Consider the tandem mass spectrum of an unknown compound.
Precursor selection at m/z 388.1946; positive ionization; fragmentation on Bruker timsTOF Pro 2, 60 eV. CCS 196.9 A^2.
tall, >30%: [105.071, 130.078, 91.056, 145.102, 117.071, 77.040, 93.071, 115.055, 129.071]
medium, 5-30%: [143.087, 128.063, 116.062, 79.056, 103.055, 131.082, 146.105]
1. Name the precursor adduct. [M+H]+
2. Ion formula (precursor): C22H30NO3S+
3. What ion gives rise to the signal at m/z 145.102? C11H13+
4. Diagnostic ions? 91.056 = benzyl/tropylium, 77.040 = phenyl
5. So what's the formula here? C22H29NO3S
6. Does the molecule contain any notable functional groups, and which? amide; benzene ring
7. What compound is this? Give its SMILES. Cc1ccccc1C1CC(N(C(=O)C2CC23CCS(=O)(=O)CC3)C2CC2)C1
